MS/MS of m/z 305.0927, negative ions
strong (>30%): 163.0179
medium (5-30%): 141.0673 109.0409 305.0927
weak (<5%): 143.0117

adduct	[M-H]-
formula	C13H14F4N2O2
fragments	163.0179 C7H3F4-, 143.0117 C7H2F3-, 141.0673 C6H9N2O2-, 109.0409 C5H5N2O-
rdbe	6
smiles	COC1CNCC1NC(=O)c1cccc(C(F)(F)F)c1F
instrument	Bruker timsTOF Pro 2
collision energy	20 eV
ccs	164.8
